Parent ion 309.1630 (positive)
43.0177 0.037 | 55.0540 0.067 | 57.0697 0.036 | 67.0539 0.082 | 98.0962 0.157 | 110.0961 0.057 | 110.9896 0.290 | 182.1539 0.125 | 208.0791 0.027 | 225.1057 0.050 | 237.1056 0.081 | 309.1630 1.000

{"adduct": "[M+H]+", "formula": "C16H24N2O2S", "fragments": "237.1056 C12H17N2OS+, 225.1057 C11H17N2OS+, 182.1539 C11H20NO+, 110.9896 C5H3OS+, 110.0961 C7H12N+, 98.0962 C6H12N+, 67.0539 C5H7+, 55.0540 C4H7+", "diagnostic_ions": "57.0697 = butyl cation", "rdbe": "6", "smiles": "O=C(NCC1CCN(C2CCOCC2)CC1)c1cccs1", "instrument": "Orbitrap ID-X", "collision_energy": "NCE 20/45/60 merged"}
